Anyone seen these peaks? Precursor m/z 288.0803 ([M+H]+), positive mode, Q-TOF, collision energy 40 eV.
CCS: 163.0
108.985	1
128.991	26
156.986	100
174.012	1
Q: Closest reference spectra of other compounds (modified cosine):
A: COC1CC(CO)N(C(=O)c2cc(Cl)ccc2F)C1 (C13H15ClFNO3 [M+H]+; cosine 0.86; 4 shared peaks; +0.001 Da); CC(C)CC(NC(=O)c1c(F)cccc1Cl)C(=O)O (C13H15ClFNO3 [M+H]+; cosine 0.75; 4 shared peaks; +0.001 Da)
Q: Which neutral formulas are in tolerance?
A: C12H7F2N7 (-0.3 ppm), C9H16F2NO5P (-1.4 ppm), C13H15ClFNO3 (+2.0 ppm), C6H12ClF2N7O2 (+7.4 ppm), C10H13N3O7 (-8.1 ppm); 41 CHNOPSFCl formulas within 10 ppm
Q: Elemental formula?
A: C13H15ClFNO3
Q: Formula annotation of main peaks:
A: 156.986 C7H3ClFO+; 128.991 C6H3ClF+
Q: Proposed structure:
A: CC(C)N(CCC(=O)O)C(=O)c1ccc(Cl)c(F)c1
